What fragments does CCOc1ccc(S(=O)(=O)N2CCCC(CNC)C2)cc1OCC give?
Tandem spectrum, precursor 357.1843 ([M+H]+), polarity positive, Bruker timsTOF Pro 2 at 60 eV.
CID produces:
	91.0547/100 [C7H7+]
	125.0238/94
	109.0652/53 [C7H9O+]
	82.0654/44 [C5H8N+]
	165.0919/35 [C10H13O2+]
	79.0544/30 [C6H7+]
	81.0701/28 [C6H9+]
	109.0287/22
	77.0388/18 [C6H5+]
	107.0497/18 [C7H7O+]
	81.0339/17
	96.0814/16 [C6H10N+]
